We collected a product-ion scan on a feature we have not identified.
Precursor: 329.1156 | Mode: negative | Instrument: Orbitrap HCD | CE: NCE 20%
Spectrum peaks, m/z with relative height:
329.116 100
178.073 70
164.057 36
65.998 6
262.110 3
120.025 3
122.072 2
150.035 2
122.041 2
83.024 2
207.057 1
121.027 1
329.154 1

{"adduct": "[M-H]-", "neutral_mass": "330.1241", "precursor_ion": "C15H14FN6O2-", "formula": "C15H15FN6O2", "groups": "amide; benzene ring; pyrimidine; aryl fluoride", "smiles": "c1(F)ccc(CNC(=O)Cn2cnc3c(nnn3CC)c2=O)cc1"}
